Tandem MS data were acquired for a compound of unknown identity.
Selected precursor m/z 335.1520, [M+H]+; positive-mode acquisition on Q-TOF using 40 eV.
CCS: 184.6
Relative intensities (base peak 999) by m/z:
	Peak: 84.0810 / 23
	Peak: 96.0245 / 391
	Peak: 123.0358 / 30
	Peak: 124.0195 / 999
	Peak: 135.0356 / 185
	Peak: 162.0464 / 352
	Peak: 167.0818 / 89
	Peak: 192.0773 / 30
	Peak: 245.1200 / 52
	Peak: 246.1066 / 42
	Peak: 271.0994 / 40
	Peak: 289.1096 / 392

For [M+H]+ the neutral molecule weighs 335.1520 - 1.0073 = 334.1447.
Mass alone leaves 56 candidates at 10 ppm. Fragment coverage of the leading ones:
C9H19FN10OS -0.2 ppm, 87%
C16H19FN4O3 +1.8 ppm, 98%
C16H22N4O2S -4.9 ppm, 87%
C10H20FN8O2P +4.9 ppm, 87%
best_formula=C16H19FN4O3 ppm_error=+1.8 rdbe=9
Proposed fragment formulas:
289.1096 C14H14FN4O2+, loss of ethanol (C2H6O)
271.0994 C14H12FN4O+, loss of C2H8O2
245.1200 C13H14FN4+, loss of C3H6O3
192.0773 C9H10N3O2+, loss of C7H10FNO
167.0818 C8H11N2O2+, loss of C8H9FN2O
124.0195 C6H3FNO+, loss of C10H17N3O2
96.0245 C5H3FN+, loss of C11H17N3O3
Q: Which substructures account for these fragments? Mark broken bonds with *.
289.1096 *C(=O)c1[nH]c(CCCC)nc1NC(=O)c1cncc(F)c1
192.0773 *C(=O)Nc1nc(CCCC)[nH]c1C(*)=O
124.0195 *C(=O)c1cncc(F)c1
96.0245 *c1cncc(F)c1
Answer: ethyl 2-butyl-4-(5-fluoropyridine-3-amido)-1H-imidazole-5-carboxylate; C16H19FN4O3; c1(C(=O)OCC)[nH]c(CCCC)nc1NC(=O)c1cncc(F)c1
